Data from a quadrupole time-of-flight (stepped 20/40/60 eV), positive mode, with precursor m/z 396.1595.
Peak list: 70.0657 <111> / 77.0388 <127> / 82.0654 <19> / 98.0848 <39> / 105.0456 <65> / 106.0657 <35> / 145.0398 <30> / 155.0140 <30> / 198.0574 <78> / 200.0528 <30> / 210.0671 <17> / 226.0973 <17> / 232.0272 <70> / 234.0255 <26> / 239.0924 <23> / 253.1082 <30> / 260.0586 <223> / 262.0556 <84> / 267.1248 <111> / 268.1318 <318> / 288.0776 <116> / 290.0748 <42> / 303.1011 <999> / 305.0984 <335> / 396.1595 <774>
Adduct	[M+H]+
Formula	C21H22ClN5O
Name	4-chloro-2-phenyl-5-{4-[2-(pyridin-2-yl)ethyl]piperazin-1-yl}-2,3-dihydropyridazin-3-one
Smiles	c1cccc(CCN2CCN(c3cnn(-c4ccccc4)c(=O)c3Cl)CC2)n1
